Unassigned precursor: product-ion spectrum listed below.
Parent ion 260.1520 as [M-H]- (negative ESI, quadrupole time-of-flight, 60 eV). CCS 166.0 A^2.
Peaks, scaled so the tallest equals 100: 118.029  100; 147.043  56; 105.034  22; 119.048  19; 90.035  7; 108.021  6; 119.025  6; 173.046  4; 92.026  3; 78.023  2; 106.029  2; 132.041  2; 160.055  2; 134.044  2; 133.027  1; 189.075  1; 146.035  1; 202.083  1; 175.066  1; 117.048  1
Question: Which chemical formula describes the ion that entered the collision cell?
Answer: C13H18N5O-
Question: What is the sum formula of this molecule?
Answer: C13H19N5O
Question: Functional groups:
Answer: secondary amine, tertiary amine, piperidine, pyrazole, pyrimidine
Question: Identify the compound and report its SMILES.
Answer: C(c1cc(=O)n2nccc2[nH]1)N1CCCC(NC)C1
Question: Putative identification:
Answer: 5-{[3-(methylamino)piperidin-1-yl]methyl}-4H,7H-pyrazolo[1,5-a]pyrimidin-7-one
